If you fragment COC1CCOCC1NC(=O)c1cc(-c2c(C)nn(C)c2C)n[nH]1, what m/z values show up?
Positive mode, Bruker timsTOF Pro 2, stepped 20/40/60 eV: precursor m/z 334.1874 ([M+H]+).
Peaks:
**HIGH (> 30 %)** 203.0934 334.1890
**MID (5–30 %)** 77.0392 106.0655 131.0611 132.0683 147.0919 175.0875
**LOW (≤ 5 %)** 79.0548 91.0548 104.0514 118.0653 123.0921 146.0839 148.0906
CCS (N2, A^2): 192.6
